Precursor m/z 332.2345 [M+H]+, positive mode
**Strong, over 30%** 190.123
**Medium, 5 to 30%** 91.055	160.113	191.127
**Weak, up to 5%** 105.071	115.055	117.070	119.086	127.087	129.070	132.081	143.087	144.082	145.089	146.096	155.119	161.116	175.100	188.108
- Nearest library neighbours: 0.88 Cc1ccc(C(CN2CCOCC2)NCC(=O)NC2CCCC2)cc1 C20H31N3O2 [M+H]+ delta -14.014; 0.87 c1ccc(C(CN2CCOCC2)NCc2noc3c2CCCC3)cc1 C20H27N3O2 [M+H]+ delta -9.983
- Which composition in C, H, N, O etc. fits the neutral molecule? C19H29N3O2
- Assign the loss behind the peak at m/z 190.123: C7H14N2O
- Which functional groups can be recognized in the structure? amide, tertiary amine, benzene ring, piperazine, morpholine
- Write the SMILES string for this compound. CN1CCN(C(=O)CCN2CCOC(C)(c3ccccc3)C2)CC1
- MS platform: Bruker timsTOF Pro 2
- CE: 40 eV
- Collision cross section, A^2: 179.4
